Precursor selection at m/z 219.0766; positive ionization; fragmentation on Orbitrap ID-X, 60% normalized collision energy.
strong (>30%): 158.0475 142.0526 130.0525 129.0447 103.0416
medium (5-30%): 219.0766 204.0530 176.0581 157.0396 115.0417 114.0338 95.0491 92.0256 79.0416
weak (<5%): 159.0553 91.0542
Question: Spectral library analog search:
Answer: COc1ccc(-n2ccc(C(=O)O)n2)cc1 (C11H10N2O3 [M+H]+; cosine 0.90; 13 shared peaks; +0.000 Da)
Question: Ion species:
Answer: [M+H]+
Question: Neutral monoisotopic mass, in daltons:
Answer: 218.0691
Question: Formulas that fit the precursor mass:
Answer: C11H10N2O3 (+0.8 ppm), C8H14ClF3O (+3.7 ppm), C6H11ClN6O (+4.8 ppm); 7 CHNOPSFCl formulas within 5 ppm
Question: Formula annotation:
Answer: C11H10N2O3
Question: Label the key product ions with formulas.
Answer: 158.0475 C9H6N2O+, 142.0526 C9H6N2+, 130.0525 C8H6N2+
Question: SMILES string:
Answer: COc1cccc(-n2ccc(C(=O)O)n2)c1
